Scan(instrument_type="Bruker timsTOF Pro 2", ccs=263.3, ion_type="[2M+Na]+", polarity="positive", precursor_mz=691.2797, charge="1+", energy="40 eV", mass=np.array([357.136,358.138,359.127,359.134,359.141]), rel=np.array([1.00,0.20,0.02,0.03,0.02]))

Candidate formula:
C16H22N4O2S
Annotated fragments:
357.136 C16H22N4NaO2S+
